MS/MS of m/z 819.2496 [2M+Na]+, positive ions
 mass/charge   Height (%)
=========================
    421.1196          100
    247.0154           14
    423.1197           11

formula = C21H22N2O4S
smiles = O=S(=O)(Cc1noc2ccccc12)N1CC2(CCOCC2)C1c1ccccc1
instrument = Bruker timsTOF Pro 2
collision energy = 40 eV
ccs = 277.9
